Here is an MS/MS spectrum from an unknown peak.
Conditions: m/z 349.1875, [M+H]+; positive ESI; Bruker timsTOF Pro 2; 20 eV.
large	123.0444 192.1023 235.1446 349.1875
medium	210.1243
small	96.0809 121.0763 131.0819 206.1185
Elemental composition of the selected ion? C17H25N4O4+. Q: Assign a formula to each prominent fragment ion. 235.1446 C13H19N2O2+; 192.1023 C11H14NO2+; 123.0444 C7H7O2+. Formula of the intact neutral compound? C17H24N4O4. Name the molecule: N-(1-{[5-(methoxymethyl)-1,2,4-oxadiazol-3-yl]methyl}piperidin-4-yl)-2,5-dimethylfuran-3-carboxamide. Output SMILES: o1nc(CN2CCC(NC(=O)c3cc(C)oc3C)CC2)nc1COC.
